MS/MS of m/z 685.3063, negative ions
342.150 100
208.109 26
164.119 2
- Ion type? [2M-H]-
- Based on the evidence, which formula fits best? C15H25N3O4S
- Identify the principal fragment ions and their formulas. 208.109 C10H14N3O2-
- Name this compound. 4-methyl-2-[1-(3-methylbutanesulfonyl)piperidin-3-yl]-1H-imidazole-5-carboxylic acid
- Inferred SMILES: Cc1nc(C2CCCN(S(=O)(=O)CCC(C)C)C2)[nH]c1C(=O)O
- Which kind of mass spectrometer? Bruker timsTOF Pro 2
- Which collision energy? 40 eV
- Collision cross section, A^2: 255.7
